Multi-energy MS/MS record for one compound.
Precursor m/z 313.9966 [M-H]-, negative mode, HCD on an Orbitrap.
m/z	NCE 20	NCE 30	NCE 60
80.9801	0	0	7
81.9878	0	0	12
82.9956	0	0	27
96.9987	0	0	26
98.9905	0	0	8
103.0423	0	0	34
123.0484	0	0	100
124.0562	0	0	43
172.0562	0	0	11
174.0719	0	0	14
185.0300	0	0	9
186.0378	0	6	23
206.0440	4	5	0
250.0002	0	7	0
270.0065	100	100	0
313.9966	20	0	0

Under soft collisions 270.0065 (C11H9FNO2S2-) leads; under hard collisions 123.0484 (C7H6FN-) leads.
{"fragments": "270.0065 C11H9FNO2S2-, 124.0562 C7H7FN-, 123.0484 C7H6FN-, 103.0423 C7H5N-, 82.9956 C4H3S-, 81.9878 C4H2S-", "formula": "C12H10FNO4S2", "smiles": "OC(=O)c1c(C)ccc(F)c1NS(=O)(=O)c1ccsc1"}
